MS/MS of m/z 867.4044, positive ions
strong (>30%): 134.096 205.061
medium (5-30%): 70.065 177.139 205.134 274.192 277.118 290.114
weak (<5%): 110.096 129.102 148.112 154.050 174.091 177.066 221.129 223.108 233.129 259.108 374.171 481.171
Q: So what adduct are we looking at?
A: [M+H]+
Q: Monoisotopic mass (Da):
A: 866.3963
Q: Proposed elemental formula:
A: C45H54N8O10
Q: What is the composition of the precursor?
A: C45H55N8O10+
Q: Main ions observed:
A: 134.096 C9H12N+; 70.065 C4H8N+
Q: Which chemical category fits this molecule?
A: Organic acids and derivatives > Peptidomimetics > Depsipeptides
Q: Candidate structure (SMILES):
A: CCC1NC(=O)C(NC(=O)c2ncccc2O)C(C)OC(=O)C(c2ccccc2)NC(=O)C2CC(=O)CCN2C(=O)C(Cc2ccc(N(C)C)cc2)N(C)C(=O)C2CCCN2C1=O
Q: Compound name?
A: Pristinamycin IA
Q: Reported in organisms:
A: Streptomyces pristinaespiralis, Streptomyces virginiae
Q: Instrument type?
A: Orbitrap ID-X
Q: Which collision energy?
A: NCE 30
